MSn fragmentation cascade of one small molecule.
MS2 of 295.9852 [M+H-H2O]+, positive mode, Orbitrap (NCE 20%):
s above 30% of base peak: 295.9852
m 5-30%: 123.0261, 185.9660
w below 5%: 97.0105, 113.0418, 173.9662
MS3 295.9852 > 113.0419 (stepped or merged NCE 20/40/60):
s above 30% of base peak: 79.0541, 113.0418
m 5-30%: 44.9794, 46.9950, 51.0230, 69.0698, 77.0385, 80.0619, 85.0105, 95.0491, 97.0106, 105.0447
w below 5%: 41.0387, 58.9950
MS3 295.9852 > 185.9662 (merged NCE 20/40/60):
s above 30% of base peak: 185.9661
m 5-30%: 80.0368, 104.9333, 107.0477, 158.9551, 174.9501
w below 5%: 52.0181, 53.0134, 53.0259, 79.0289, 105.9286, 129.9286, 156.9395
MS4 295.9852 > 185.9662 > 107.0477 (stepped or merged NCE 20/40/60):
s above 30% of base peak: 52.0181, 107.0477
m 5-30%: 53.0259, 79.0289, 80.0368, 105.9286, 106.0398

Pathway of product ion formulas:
C11H11BrN3S+ -(C5H2BrN3)-> C6H9S+
C11H11BrN3S+ -(C6H6S)-> C5H5BrN3+ -(Br)-> C5H5N3+
1. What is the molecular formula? C11H12BrN3OS
2. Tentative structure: c1nc(NCC(O)c2sccc2C)ncc1Br
